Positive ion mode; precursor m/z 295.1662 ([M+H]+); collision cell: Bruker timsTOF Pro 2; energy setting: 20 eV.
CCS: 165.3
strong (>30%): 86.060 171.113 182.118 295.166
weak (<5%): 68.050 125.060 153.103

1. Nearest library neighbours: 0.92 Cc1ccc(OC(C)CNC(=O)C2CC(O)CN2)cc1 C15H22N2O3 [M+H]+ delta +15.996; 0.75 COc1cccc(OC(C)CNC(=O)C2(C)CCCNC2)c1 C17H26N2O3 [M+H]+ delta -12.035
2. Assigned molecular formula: C15H22N2O4
3. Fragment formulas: 182.118 C10H16NO2+, 171.113 C8H15N2O2+, 125.060 C7H9O2+, 86.060 C4H8NO+
4. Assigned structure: COc1cccc(OC(C)CNC(=O)C2CC(O)CN2)c1
